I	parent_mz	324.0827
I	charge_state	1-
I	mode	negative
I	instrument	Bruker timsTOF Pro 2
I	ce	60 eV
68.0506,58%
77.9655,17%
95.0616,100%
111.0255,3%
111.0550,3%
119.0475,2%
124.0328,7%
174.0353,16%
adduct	[M-H]-
formula	C14H16FN3O3S
smiles	Cc1cnn(C)c1S(=O)(=O)NC1c2ccc(F)cc2OC1C
name	N-(6-fluoro-2-methyl-2,3-dihydro-1-benzofuran-3-yl)-1,4-dimethyl-1H-pyrazole-5-sulfonamide
